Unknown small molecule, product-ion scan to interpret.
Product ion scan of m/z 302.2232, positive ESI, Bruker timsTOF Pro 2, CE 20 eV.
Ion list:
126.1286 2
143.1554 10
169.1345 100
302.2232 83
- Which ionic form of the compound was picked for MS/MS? [M+H]+
- Formula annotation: C18H27N3O
- Write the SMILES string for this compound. CCN1CCCC(CNC(=O)NC2Cc3ccccc3C2)C1
- Annotated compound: 3-(2,3-dihydro-1H-inden-2-yl)-1-[(1-ethylpiperidin-3-yl)methyl]urea
